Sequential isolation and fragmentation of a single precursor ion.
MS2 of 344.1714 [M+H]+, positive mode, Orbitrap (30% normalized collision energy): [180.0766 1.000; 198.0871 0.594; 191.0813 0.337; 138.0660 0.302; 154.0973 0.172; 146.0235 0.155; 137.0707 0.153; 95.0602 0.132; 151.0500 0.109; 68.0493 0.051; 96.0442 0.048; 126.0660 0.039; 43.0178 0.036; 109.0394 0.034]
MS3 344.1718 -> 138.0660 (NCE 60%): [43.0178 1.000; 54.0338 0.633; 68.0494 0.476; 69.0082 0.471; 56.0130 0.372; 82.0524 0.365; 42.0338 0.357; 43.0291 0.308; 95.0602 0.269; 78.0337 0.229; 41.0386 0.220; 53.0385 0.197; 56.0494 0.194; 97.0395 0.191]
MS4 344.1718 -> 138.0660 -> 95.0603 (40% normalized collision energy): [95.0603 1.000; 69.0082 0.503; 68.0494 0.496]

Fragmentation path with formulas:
C17H22N5O3+ -(C11H14N2O2)-> C6H8N3O+ -(CHNO)-> C5H7N2+
Which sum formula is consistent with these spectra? C17H21N5O3. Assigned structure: Cc1nc(C2CCN(C(=O)Nc3ccc(C(=O)N(C)C)cc3)C2)no1.
